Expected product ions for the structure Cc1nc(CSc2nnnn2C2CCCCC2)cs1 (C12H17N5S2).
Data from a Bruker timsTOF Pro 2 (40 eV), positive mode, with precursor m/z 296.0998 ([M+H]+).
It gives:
112.022:1000|102.967:479|143.994:432|70.995:321|76.952:133|100.022:117|114.018:61|157.002:37
Ion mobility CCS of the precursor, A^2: 167.7
